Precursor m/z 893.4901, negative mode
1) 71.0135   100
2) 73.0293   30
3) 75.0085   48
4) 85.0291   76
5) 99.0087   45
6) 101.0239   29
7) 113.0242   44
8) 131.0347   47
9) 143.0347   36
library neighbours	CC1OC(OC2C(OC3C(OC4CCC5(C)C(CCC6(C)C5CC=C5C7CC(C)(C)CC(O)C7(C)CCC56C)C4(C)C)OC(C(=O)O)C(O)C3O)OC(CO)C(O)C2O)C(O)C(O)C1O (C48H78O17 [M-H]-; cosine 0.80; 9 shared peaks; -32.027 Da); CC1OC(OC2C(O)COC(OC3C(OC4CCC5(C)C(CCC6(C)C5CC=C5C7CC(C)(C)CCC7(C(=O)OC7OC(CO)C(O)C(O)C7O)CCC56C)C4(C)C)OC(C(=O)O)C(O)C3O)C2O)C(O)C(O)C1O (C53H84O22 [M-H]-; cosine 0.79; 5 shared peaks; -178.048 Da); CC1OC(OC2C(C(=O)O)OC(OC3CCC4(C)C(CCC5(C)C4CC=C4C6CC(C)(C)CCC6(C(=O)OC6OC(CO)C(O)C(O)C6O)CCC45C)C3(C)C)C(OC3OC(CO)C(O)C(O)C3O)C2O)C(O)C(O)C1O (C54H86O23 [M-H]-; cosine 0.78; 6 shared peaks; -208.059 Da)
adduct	[M-H]-
formula	C47H74O16
fragments	143.0347 C6H7O4-; 131.0347 C5H7O4-; 113.0242 C5H5O3-; 99.0087 C4H3O3-; 85.0291 C4H5O2-; 75.0085 C2H3O3-; 73.0293 C3H5O2-; 71.0135 C3H3O2-
diagnostic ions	113.0242 = hexuronic-acid or hexose ring fragment
smiles	CC12CCC3(C)C(=C1C=CC1C4(C)CCC(OC5OC(C(=O)O)C(O)C(OC6OC(C)C(O)C(O)C6O)C5OC5OCC(O)C(O)C5O)C(C)(C)C4CCC12C)CC(C)(C)CC3O
name	challenge-149
instrument	Orbitrap ID-X
collision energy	NCE 45%
